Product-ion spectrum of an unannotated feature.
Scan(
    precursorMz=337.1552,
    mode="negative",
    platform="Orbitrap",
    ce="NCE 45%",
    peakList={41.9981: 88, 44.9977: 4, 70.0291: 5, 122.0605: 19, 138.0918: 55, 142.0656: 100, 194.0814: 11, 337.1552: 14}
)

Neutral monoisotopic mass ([M-H]-): 337.1552 + 1.0073 = 338.1625 Da
We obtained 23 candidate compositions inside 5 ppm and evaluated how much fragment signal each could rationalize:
C14H23N6O2P +1.4 ppm, 96%
C20H22N2O3 -1.7 ppm, 100%
C13H19FN8O2 +2.9 ppm, 96%
The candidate C20H22N2O3 wins on explained fragment intensity; error -1.7 ppm, RDBE 11.
Peak-by-peak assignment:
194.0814 C10H12NO3-, loss of C10H9N
142.0656 C10H8N-, loss of C10H13NO3
138.0918 C8H12NO-, loss of C12H9NO2
122.0605 C7H8NO-, loss of C13H13NO2
41.9981 CNO-, loss of C19H21NO2; cyanate
The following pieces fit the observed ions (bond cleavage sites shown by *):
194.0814 *CNC(=O)C12CCC(C(=O)O)(CC1)C2
142.0656 *Cc1cnc2ccccc2c1
138.0918 *NC(=O)C12CCC(*)(CC1)C2
The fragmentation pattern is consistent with O=C(O)C12CCC(C(=O)NCCc3cnc4ccccc4c3)(CC1)C2, formula C20H22N2O3.
